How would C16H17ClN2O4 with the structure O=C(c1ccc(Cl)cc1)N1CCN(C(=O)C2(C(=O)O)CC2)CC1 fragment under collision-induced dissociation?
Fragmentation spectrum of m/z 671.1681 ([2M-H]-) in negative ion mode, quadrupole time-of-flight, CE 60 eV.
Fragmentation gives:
intense (above 30% of base peak) at m/z 110.061, 180.022.
moderate (5-30%) at m/z 223.065.
faint (below 5%) at m/z 83.050, 111.001, 153.012.
CCS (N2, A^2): 248.3
